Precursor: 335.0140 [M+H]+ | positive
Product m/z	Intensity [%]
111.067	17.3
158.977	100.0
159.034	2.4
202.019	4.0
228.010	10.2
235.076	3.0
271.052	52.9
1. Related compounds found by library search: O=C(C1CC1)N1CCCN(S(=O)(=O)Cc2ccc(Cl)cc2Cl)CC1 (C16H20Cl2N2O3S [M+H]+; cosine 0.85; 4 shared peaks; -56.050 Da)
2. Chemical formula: C11H12Cl2N4O2S
3. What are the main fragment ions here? 111.067 C4H7N4+
4. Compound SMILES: CN(Cc1nnc[nH]1)S(=O)(=O)Cc1ccc(Cl)c(Cl)c1
5. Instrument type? Bruker timsTOF Pro 2
6. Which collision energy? 20 eV
7. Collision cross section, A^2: 168.9
